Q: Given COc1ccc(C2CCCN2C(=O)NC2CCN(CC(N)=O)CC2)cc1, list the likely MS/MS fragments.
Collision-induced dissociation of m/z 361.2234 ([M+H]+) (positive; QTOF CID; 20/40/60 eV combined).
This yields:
mz,intensity,formula
91.054,149,C7H7+
96.081,88,C6H10N+
107.049,73,C7H7O+
119.050,71,C8H7O+
121.065,148,C8H9O+
129.070,74,C10H9+
131.050,62,C9H7O+
135.045,115,
139.087,778,C7H11N2O+
141.103,55,C7H13N2O+
146.073,164,
161.097,713,C11H13O+
178.123,751,C11H16NO+
184.109,999,C8H14N3O2+
204.102,156,C12H14NO2+
361.224,333,C19H29N4O3+
CCS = 190.1
